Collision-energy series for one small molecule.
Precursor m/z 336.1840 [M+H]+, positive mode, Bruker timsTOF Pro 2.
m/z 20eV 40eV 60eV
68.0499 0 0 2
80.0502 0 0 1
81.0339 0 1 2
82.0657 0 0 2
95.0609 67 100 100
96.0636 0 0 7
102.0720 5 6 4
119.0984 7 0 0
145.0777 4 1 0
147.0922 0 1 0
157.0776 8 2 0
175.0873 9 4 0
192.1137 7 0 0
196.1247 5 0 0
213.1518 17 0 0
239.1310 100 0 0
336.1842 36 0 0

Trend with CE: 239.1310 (C11H16FN4O+) dominant early, 95.0609 (C5H7N2+) dominant late.
Main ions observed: 239.1310 C11H16FN4O+; 213.1518 C10H18FN4+; 95.0609 C5H7N2+. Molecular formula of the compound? C16H22FN5O2. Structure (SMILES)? Cn1nccc1CN1CC(F)CC1CNC(=O)NCc1ccoc1.
